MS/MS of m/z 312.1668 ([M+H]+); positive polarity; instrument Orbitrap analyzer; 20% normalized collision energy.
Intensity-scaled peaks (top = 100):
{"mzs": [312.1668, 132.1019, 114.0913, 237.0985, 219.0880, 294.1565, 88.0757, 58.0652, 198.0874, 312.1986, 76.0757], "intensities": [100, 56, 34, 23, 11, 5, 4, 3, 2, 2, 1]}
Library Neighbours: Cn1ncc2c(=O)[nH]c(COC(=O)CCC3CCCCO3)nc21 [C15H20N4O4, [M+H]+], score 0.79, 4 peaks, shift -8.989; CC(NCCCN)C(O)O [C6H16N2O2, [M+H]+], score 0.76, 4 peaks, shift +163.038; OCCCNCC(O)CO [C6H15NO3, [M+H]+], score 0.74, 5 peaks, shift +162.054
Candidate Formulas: C13H21N5O4 (+0.5 ppm), C10H22FN5O5 (-3.1 ppm), C15H28Cl2FN (+4.0 ppm); 12 CHNOPSFCl formulas within 5 ppm
Formula: C13H21N5O4
Fragments: 294.1565 C13H20N5O3+, 237.0985 C10H13N4O3+, 219.0880 C10H11N4O2+, 132.1019 C6H14NO2+, 114.0913 C6H12NO+
Neutral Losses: H2O (water) to 294.1565
Class: Organoheterocyclic compounds > Imidazopyrimidines > Purines and purine derivatives
Name: Xanthinol
Smiles: Cn1c(=O)n(C)c(=O)c2c1ncn2CC(O)CN(C)CCO
